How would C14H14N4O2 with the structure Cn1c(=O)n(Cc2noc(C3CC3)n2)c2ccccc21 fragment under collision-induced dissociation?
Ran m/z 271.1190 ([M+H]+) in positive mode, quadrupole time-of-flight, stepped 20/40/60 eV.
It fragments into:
(161.072,1.00); (133.077,0.37); (92.050,0.24); (203.093,0.17); (118.053,0.07); (271.119,0.05); (65.039,0.04); (149.071,0.04);
(176.083,0.03); (204.092,0.03); (148.064,0.03)
